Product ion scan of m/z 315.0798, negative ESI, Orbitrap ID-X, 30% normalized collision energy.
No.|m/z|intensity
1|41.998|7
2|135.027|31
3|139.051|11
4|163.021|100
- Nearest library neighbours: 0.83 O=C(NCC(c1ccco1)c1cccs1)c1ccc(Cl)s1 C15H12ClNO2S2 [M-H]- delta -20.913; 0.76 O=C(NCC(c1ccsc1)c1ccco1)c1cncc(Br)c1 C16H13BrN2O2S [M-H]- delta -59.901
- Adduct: [M-H]-
- So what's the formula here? C16H16N2O3S
- Major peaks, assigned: 163.021 C9H7OS-, 139.051 C6H7N2O2-, 135.027 C8H7S-, 41.998 CNO-
- Diagnostic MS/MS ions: 41.998 = cyanate
- Structural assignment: Cc1noc(C)c1C(=O)NCC(c1ccco1)c1cccs1
